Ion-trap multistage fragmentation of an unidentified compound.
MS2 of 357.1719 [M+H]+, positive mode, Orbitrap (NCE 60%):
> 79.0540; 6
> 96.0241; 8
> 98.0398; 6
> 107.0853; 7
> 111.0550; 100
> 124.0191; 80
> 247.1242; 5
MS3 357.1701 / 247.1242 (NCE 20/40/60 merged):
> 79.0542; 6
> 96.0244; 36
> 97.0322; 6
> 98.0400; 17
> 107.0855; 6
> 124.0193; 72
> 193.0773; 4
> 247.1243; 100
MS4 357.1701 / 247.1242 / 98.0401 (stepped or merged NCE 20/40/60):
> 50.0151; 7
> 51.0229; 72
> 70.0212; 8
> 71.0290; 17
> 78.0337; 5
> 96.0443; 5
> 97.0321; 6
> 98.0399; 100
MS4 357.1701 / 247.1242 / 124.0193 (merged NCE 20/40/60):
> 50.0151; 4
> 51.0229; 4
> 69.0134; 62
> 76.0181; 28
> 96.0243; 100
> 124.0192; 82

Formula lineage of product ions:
C19H22FN4O2+, minus C5H6N2O gives C14H16FN2O+, minus C9H11NO gives C5H5FN+
C19H22FN4O2+, minus C5H6N2O gives C14H16FN2O+, minus C8H13N gives C6H3FNO+
{"formula": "C19H21FN4O2", "smiles": "n1cc(C)cnc1OCC12CCCC1CN(C(=O)c1ccncc1F)C2"}
